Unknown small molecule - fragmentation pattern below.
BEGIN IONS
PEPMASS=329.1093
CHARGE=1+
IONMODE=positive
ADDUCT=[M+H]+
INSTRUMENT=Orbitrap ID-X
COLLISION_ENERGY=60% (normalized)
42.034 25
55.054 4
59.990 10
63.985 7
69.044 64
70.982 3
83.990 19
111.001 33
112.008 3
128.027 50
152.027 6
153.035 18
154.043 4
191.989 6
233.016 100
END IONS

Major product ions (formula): 233.016 C6H9N4O2S2+, 154.043 C6H8N3S+, 153.035 C6H7N3S+, 152.027 C6H6N3S+, 63.985 H2NOS+, 59.990 CH2NS+, 55.054 C4H7+, 42.034 C2H4N+. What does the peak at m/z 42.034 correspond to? C2H4N+. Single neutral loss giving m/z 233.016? C7H12. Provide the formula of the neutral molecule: C13H20N4O2S2. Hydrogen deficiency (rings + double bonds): 6. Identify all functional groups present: sulfonamide, imidazole. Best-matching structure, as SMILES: Cc1nn2c(S(=O)(=O)NC3CCCCCC3)c(C)nc2s1.
